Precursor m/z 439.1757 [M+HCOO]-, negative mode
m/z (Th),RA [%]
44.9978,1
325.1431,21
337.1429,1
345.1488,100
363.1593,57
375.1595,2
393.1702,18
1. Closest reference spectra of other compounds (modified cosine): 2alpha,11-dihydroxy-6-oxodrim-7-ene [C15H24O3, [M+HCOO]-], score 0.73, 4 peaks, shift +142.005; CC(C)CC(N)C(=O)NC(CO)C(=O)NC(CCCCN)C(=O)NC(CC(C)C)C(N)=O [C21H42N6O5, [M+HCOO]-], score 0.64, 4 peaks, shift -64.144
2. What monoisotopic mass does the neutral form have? 394.1792
3. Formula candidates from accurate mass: C25H30S2 (-3.5 ppm), C15H20F2N10O (-3.7 ppm), C21H27FO6 (-4.2 ppm), C12H29F2N4O6P (-4.5 ppm), C13H27F4N4O3P (+4.6 ppm); 53 CHNOPSFCl formulas within 5 ppm
4. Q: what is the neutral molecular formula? C21H27FO6
5. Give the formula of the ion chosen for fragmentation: C22H28FO8-
6. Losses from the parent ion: CH2O2 (formic acid from the adduct) to 393.1702
7. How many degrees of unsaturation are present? 8
8. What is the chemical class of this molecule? Steroids and steroid derivatives / Hydroxysteroids
9. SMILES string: OC1CC2C3CCC4=CC(=O)C=CC4(C)C3(F)C(O)CC2(C)C1(O)C(=O)CO
10. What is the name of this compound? triamcinolone
11. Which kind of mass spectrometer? Orbitrap ID-X
12. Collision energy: NCE 20%
